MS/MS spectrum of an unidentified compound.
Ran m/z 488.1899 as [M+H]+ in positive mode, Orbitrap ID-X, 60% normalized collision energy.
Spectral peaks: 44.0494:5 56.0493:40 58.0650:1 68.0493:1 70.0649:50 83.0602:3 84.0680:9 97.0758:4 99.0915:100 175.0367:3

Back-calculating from [M+H]+, 488.1899 - 1.0073 yields a neutral mass of 487.1826 Da.
Of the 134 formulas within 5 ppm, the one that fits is C24H24F3N5O3 (-1.0 ppm, RDBE 14).
Product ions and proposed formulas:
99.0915 C5H11N2+, loss of C19H14F3N3O3
84.0680 C4H8N2+, loss of C20H17F3N3O3
70.0649 C4H8N+, loss of C20H17F3N4O3
56.0493 C3H6N+, loss of C21H19F3N4O3
44.0494 C2H6N+, loss of C22H19F3N4O3
We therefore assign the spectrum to Cc1cc(-c2nc(CN3CCNCC3)no2)cc2c1C(=O)N(Cc1ccc(OC(F)(F)F)cc1)C2, a compound of formula C24H24F3N5O3.
